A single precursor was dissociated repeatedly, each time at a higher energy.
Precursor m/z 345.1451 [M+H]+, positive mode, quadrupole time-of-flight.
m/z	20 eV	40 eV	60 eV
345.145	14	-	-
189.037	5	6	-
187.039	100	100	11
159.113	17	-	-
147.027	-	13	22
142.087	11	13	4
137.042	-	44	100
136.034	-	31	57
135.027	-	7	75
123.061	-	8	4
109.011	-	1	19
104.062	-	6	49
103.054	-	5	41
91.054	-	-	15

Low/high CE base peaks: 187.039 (C9H9F2S+) / 137.042 (C8H9S+).
fragments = 187.039 C9H9F2S+; 159.113 C7H15N2O2+; 147.027 C9H7S+; 142.087 C7H12NO2+; 137.042 C8H9S+; 136.034 C8H8S+; 135.027 C8H7S+; 109.011 C6H5S+
formula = C16H22F2N2O2S
smiles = CC(NCC1(C(N)=O)CCOCC1)c1ccc(SC(F)F)cc1
name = 4-{[(1-{4-[(difluoromethyl)sulfanyl]phenyl}ethyl)amino]methyl}oxane-4-carboxamide
